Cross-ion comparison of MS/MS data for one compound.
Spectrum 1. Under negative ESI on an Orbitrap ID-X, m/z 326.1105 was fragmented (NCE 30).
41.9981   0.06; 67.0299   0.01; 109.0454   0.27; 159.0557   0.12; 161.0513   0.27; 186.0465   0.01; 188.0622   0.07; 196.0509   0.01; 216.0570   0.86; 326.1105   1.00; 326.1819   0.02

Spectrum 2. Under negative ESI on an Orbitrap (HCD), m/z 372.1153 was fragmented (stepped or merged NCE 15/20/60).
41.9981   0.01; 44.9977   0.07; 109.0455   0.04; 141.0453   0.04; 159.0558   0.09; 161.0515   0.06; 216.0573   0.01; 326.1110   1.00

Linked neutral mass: 327.1178 from 326.1105 as [M-H]-, 327.1171 from 372.1153 as [M+HCOO]-
What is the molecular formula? C18H15F2N3O
Top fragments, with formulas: from the [M-H]- precursor, 188.0622 C10H7FN3-; 161.0513 C9H6FN2-; 109.0454 C7H6F-; 41.9981 CNO-
Top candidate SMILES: Cc1ccc(F)cc1C(=O)NCc1ccc(-n2ccnc2)c(F)c1
